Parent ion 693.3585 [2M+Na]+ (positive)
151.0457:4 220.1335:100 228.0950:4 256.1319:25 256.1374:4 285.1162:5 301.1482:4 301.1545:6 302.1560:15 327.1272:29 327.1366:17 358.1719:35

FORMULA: C17H25N3O4
FRAGMENTS: 256.1319 C14H19NNaO2+, 220.1335 C13H18NO2+
GROUPS: amide, imide, methoxy, tertiary amine, urea, benzene ring
SMILES: CNC(=O)NC(=O)CCN1CCc2cc(OC)c(OC)cc2CC1
INSTRUMENT: Bruker timsTOF Pro 2
COLLISION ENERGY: 60 eV
CCS: 258.1
